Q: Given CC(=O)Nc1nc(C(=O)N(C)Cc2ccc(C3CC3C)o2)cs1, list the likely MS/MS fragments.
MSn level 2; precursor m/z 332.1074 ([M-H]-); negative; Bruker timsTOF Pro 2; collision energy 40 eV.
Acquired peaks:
strong (>30%): 83.026 141.013 [C5H5N2OS-] 155.016 156.023 [C5H6N3OS-] 174.093 [C11H12NO-] 198.034 [C7H8N3O2S-]
medium (5-30%): 92.051 [C6H6N-] 96.986 [C3HN2S-] 97.996 [C3H2N2S-] 114.001 [C4H4NOS-] 124.982 [C4HN2OS-] 182.003 [C6H4N3O2S-] 197.027 248.075 256.108 290.100 332.109 [C16H18N3O3S-]
weak (<5%): 99.003 [C3H3N2S-] 191.053
